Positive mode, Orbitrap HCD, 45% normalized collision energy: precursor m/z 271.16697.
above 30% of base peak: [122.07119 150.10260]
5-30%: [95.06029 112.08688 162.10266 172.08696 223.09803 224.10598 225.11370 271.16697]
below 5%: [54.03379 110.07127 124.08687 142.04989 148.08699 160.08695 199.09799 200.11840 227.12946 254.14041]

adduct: [M+H]+
formula: C14H18N6
smiles: Cn1nc(N)c2c1CN(c1ncnc3c1CCCC3)C2
name: 1-methyl-5-(5,6,7,8-tetrahydroquinazolin-4-yl)-1H,4H,5H,6H-pyrrolo[3,4-c]pyrazol-3-amine
